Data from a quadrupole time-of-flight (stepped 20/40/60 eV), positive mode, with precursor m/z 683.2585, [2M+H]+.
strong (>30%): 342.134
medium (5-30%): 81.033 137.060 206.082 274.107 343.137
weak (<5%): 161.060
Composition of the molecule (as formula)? C19H19NO5
Moieties: amide, methoxy, benzene ring, furan
Suggested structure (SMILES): c1cc(OCC(=O)N(Cc2ccco2)Cc2ccco2)ccc1OC
Assigned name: N,N-bis[(furan-2-yl)methyl]-2-(4-methoxyphenoxy)acetamide
